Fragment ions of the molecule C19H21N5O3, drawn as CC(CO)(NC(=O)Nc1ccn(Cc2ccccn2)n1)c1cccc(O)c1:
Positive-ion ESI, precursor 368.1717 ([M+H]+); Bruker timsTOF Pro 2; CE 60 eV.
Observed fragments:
Strong (over 30%): 92.0498. Medium (5 to 30%): 65.0387, 105.0705, 109.0649, 131.0599, 201.0776. Weak (up to 5%): 79.0544, 103.0542.
CCS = 187.7
